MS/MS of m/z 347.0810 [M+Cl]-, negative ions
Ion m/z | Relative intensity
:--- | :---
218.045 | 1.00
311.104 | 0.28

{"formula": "C17H16N2O4", "fragments": "311.104 C17H15N2O4-, 218.045 C11H8NO4-", "groups": "alcohol; urea; benzene ring; furan", "smiles": "O=C(NCC(O)c1ccc(-c2ccco2)o1)Nc1ccccc1", "instrument": "Orbitrap ID-X", "collision_energy": "20% (normalized)"}
